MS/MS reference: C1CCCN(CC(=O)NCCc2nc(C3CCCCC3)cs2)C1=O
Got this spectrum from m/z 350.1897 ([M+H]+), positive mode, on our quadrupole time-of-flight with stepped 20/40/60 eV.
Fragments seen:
84.0820: 51 = C5H10N+; 112.0227: 2 = C5H6NS+; 112.0768: 97 = C6H10NO+; 139.0876: 3 = C7H11N2O+; 140.0717: 98 = C7H10NO2+; 182.1007: 4 = C10H16NS+; 194.1008: 58 = C11H16NS+; 211.1273: 9 = C11H19N2S+; 332.1801: 3 = C18H26N3OS+; 350.1905: 100 = C18H28N3O2S+
CCS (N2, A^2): 182.3
